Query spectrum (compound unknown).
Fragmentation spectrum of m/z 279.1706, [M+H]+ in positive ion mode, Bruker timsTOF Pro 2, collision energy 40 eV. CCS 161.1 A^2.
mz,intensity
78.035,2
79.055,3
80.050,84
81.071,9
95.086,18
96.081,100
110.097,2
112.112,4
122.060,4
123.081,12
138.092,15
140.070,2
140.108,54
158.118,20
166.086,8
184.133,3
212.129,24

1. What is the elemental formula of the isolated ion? C15H23N2O3+
2. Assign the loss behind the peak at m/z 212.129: C4H5N
3. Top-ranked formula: C15H22N2O3
4. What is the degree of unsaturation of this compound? 6
5. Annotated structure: O=C(O)CCC1CCCN(C(=O)CCn2cccc2)C1
